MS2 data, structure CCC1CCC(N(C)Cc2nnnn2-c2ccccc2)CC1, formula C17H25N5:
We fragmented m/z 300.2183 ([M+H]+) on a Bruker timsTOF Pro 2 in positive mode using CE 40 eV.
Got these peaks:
+++ 30-100%: 154.160 [C10H20N+] | ++ 5-30%: 69.071 [C5H9+]; 111.118 [C8H15+] | + 0-5%: 84.082 [C5H10N+]; 131.062; 218.164; 223.137
